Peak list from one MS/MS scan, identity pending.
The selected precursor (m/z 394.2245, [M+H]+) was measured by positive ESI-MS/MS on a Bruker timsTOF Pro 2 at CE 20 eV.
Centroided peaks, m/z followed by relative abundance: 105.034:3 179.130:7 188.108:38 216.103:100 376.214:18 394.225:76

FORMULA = C22H27N5O2
SMILES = O=C(NCc1nnc(C2CC2)n1C1CC1)C1CCCCN1C(=O)c1ccccc1
NAME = 1-benzoyl-N-[(4,5-dicyclopropyl-4H-1,2,4-triazol-3-yl)methyl]piperidine-2-carboxamide
